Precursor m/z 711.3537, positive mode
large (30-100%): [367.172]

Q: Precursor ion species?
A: [2M+Na]+
Q: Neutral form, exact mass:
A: 344.1824
Q: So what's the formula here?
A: C16H23F3N4O
Q: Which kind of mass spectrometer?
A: Bruker timsTOF Pro 2
Q: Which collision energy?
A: stepped 20/40/60 eV
Q: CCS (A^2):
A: 260.3
